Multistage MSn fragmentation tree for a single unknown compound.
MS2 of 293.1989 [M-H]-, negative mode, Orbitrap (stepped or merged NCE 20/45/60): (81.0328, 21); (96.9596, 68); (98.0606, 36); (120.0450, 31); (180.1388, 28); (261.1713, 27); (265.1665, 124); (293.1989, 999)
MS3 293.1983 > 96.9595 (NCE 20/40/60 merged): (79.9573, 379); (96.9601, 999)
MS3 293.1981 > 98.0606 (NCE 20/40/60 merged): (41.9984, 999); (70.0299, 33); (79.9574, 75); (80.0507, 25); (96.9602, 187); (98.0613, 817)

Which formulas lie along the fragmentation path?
C15H25N4O2- -(C10H17N3O)-> C5H8NO-
- Formula: C15H26N4O2
- Top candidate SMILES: CCC(CC)(CNC(=O)C1(Cc2cn[nH]n2)CCC1)OC
